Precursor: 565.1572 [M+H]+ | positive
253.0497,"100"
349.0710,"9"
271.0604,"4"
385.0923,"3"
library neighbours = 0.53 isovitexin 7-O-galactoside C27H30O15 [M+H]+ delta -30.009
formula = C26H28O14
fragments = 349.0710 C20H13O6+; 271.0604 C15H11O5+; 253.0497 C15H9O4+
groups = ketone, phenol, alcohol, glycoside, benzene ring
smiles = O=C1c2ccccc2C(=O)c2c1cc(OC1OC(COC3OCC(O)C(O)C3O)C(O)C(O)C1O)c(CO)c2O
name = Lucidin-3-O-primveroside
reported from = Rubia tinctorum, Rubia yunnanensis, Rubia wallichiana and others
instrument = Orbitrap ID-X
collision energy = NCE 15
